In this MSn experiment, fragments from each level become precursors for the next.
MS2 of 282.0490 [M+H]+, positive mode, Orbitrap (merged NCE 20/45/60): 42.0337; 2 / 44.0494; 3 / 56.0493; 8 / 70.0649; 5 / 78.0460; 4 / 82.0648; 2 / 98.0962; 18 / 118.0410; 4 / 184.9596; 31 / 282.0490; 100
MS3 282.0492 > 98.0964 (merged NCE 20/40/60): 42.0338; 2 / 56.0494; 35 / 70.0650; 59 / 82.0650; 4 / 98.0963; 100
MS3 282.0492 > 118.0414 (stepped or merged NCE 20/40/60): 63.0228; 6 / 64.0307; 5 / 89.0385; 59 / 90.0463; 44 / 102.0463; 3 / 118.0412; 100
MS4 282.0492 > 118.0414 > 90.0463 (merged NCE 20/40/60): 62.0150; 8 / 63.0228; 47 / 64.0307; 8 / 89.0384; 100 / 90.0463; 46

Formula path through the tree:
C13H17BrNO+ -(C7H5BrO)-> C6H12N+
C13H17BrNO+ -(C5H11BrN)-> C8H6O+ -(CO)-> C7H6+
Which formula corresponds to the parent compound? C13H16BrNO
What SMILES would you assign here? c12cc(Br)ccc1OC1(CCNCC1)CC2
